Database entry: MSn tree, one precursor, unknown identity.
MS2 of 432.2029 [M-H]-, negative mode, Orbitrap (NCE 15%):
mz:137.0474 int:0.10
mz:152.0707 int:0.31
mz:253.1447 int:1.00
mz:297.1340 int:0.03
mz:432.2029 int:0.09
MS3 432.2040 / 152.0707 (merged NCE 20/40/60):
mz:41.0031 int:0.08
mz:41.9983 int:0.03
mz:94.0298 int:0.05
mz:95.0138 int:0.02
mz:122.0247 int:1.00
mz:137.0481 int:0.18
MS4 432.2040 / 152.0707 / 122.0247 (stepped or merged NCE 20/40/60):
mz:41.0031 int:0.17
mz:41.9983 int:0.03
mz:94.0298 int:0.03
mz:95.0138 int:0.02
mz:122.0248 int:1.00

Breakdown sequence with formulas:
C24H26N5O3-, minus C16H16N4O gives C8H10NO2-, minus C2H6 gives C6H4NO2-
FORMULA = C24H27N5O3
NAME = 3-(2,4-DIMETHOXYPHENYL)-1-{3-[6-(PIPERIDIN-1-YL)PYRIDAZIN-3-YL]PHENYL}UREA
SMILES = COc1ccc(NC(=O)Nc2cccc(-c3ccc(N4CCCCC4)nn3)c2)c(OC)c1
